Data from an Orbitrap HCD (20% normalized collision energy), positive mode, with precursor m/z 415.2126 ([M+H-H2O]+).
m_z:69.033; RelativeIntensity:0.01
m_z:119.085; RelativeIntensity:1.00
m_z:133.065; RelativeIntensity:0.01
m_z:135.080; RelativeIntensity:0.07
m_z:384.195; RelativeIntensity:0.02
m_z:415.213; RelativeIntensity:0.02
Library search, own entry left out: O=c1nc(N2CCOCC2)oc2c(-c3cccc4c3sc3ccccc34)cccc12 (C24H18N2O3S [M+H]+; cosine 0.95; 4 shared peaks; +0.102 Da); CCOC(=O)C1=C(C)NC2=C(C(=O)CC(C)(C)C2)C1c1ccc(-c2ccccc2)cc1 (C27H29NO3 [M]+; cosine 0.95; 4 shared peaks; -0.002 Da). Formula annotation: C24H32O7.
